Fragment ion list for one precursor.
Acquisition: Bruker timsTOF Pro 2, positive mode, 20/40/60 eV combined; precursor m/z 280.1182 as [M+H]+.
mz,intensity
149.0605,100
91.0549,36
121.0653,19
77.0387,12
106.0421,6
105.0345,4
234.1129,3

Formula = C14H17NO5
Smiles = COc1cc(C(=O)NC2CCOC2C(=O)O)ccc1C
